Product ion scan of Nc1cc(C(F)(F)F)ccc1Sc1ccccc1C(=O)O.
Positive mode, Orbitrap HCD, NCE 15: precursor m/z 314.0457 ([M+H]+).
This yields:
m/z:
153.0003 162.0523 296.0350 314.0450
relative abundance:
0.14 0.06 1.00 0.07
annotation:
[C7H5O2S+] [C7H7F3N+] [C14H9F3NOS+] [C14H11F3NO2S+]
